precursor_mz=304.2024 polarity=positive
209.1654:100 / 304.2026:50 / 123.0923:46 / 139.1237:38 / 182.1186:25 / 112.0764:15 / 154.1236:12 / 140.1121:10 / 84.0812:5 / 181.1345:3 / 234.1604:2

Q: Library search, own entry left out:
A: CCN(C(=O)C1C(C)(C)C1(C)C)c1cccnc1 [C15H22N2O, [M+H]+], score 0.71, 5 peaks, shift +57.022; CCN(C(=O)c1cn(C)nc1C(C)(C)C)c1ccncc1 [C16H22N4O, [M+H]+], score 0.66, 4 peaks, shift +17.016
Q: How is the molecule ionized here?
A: [M+H]+
Q: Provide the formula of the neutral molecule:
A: C17H25N3O2
Q: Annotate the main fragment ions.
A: 209.1654 C12H21N2O+, 139.1237 C8H15N2+, 123.0923 C7H11N2+
Q: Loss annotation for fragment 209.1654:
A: C5H5NO
Q: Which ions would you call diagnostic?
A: 84.0812 = tetrahydropyridinium (piperidine type)
Q: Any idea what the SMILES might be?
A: CCCC(=O)N1CCCC(C(=O)N(CC)c2ccncc2)C1
Q: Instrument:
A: Bruker timsTOF Pro 2
Q: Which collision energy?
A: 20 eV
Q: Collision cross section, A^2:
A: 173.6
